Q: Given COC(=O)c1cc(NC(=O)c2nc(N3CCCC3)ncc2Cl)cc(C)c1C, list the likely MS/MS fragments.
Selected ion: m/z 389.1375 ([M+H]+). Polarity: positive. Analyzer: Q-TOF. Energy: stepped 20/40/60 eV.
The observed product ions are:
>30% | 140.001 [C5H3ClN3+] 182.048 [C8H9ClN3+] 389.138 [C19H22ClN4O3+]
5-30% | 112.990 [C4H2ClN2+] 128.002 [C4H3ClN3+] 148.052 153.022 [C7H6ClN2+] 180.033 [C8H7ClN3+] 321.135 [C18H17N4O2+] 357.112 [C18H18ClN4O2+] 371.127 [C19H20ClN4O2+]
<5% | 163.076 [C10H11O2+]
Collision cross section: 201.0
